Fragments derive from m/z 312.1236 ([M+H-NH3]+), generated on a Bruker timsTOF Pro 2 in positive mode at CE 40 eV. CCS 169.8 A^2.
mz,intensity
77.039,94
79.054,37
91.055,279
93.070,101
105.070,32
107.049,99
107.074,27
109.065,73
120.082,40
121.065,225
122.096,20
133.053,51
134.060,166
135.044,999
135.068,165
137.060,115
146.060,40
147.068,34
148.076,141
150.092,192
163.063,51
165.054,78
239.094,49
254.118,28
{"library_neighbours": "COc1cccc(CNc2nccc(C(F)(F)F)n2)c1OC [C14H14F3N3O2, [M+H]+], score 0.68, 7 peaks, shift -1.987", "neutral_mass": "328.1423", "candidate_formulas": "C11H26ClN4O3P (-0.7 ppm), C18H20N2O4 (+1.7 ppm), C13H29ClN2OS2 (+5.8 ppm), C10H25ClN6O2S (-5.9 ppm), C18H21ClN4 (-7.9 ppm); 50 CHNOPSFCl formulas within 10 ppm", "formula": "C18H20N2O4", "fragments": "150.092 C9H12NO+, 135.044 C8H7O2+, 134.060 C8H8NO+, 121.065 C8H9O+, 91.055 C7H7+", "rdbe": "10", "smiles": "c1cc(C)cc(OCC(=O)Nc2cc(C)ccc2OC)c1C(N)=O"}
